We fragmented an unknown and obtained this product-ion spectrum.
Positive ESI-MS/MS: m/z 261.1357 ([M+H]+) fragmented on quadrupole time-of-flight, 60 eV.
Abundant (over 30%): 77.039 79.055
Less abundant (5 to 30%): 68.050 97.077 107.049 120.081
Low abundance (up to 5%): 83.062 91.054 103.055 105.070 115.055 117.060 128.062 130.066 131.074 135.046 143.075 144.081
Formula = C13H16N4O2
Smiles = c1(CN(C)C(C(=O)O)c2ccccc2)cn(C)nn1
